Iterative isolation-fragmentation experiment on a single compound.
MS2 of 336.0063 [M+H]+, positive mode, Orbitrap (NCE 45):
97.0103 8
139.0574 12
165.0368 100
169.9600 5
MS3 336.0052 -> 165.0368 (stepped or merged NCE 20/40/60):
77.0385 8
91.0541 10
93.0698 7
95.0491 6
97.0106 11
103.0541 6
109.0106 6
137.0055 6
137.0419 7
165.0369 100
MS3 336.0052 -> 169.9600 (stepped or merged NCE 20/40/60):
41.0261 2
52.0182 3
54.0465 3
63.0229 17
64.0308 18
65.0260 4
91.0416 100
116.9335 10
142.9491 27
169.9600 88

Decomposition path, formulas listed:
C15H15BrNOS+ -(C6H6BrN)-> C9H9OS+
C15H15BrNOS+ -(C9H10OS)-> C6H5BrN+
1. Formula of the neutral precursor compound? C15H14BrNOS
2. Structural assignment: C(=O)(Nc1ccc(Br)cc1)c1cc2c(s1)CCCC2
3. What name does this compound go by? N-(4-bromophenyl)-4,5,6,7-tetrahydro-1-benzothiophene-2-carboxamide
